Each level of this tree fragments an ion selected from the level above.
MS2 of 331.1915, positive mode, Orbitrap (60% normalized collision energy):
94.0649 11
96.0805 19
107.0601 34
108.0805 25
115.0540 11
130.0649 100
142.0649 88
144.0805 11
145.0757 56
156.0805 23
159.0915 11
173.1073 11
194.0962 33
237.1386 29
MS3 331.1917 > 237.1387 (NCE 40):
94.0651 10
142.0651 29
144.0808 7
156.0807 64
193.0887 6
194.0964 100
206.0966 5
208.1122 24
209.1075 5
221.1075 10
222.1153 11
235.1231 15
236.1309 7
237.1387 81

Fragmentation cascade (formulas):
C21H23N4+ -(C5H6N2)-> C16H17N2+
1. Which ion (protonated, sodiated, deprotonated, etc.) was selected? [M+H]+
2. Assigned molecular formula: C21H22N4
3. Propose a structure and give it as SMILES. c1ccc(N2CC3CCN(Cc4ccnc5ccccc45)C3C2)nc1
